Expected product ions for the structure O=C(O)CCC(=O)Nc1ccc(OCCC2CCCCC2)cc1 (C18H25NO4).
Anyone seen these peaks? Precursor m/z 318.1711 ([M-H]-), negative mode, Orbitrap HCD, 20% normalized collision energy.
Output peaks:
{"m_z": [99.0082, 163.0634, 274.1811, 300.1605, 318.1709],
 "abundance": [16, 5, 5, 10, 100],
 "ann": ["C4H3O3-", "C9H9NO2-", "C17H24NO2-", "C18H22NO3-", "C18H24NO4-"]}
